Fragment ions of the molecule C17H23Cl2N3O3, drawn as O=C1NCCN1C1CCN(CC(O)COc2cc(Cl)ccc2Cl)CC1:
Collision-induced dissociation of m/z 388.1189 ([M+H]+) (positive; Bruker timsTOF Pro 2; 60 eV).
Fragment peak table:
82.065 0.30 C5H8N+
98.097 0.89 C6H12N+
100.076 0.91 C5H10NO+
122.096 0.26 C8H12N+
125.070 1.00 C6H9N2O+
139.086 0.55 C7H11N2O+
140.107 0.44 C8H14NO+
174.971 0.40 C7H5Cl2O+
CCS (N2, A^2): 271.9
